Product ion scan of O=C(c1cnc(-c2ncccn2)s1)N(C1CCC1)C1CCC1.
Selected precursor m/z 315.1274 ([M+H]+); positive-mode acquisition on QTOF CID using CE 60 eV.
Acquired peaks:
| m/z | rel. int. | ion |
|---|---|---|
| 164.029 | 999 | C7H6N3S+ |
| 106.041 | 612 |  |
| 162.013 | 301 | C7H4N3S+ |
| 163.021 | 246 |  |
| 177.037 | 245 |  |
| 120.057 | 245 |  |
| 188.029 | 227 |  |
| 123.002 | 186 |  |
| 231.071 | 182 | C11H11N4S+ |
| 206.039 | 165 |  |
| 190.044 | 160 |  |
| 178.044 | 137 |  |
| 137.017 | 117 |  |
| 119.049 | 93 | C8H7O+ |
| 136.010 | 93 |  |
| 79.030 | 88 | C4H3N2+ |
| 215.041 | 87 | C10H7N4S+ |
| 204.060 | 73 |  |
| 216.047 | 72 | C12H10NOS+ |
| 93.046 | 67 |  |
